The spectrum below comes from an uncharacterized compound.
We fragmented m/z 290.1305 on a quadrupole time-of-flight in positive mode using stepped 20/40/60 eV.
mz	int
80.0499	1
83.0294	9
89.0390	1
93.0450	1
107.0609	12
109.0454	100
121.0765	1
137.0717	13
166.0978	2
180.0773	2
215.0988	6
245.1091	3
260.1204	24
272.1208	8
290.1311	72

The [M+H]+ assignment implies a neutral mass of 290.1305 - 1.0073 = 289.1232 Da.
25 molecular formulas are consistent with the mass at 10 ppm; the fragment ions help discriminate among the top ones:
C15H16FN3O2 +2.0 ppm, 100%
C12H17F2N3O3 -2.0 ppm, 82%
C10H17ClFN7 +4.9 ppm, 77%
C8H13F2N9O +7.3 ppm, 80%
C12H20FN3O2S -9.7 ppm, 81%
Formula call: C15H16FN3O2 | +2.0 ppm | RDBE 9
Which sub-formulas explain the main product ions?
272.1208 C15H15FN3O+, loss of water (H2O)
260.1204 C14H15FN3O+, loss of formaldehyde (CH2O)
109.0454 C7H6F+, loss of C8H11N3O2; fluorobenzyl
107.0609 C6H7N2+, loss of C9H10FNO2
Fragment-to-structure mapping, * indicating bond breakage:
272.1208 *CCc1nn(CC(=O)NCc2ccccc2F)cc1C*
109.0454 *Cc1ccccc1F
Assigned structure O=C(Cn1cc2c(n1)CCOC2)NCc1ccccc1F; molecular formula C15H16FN3O2.
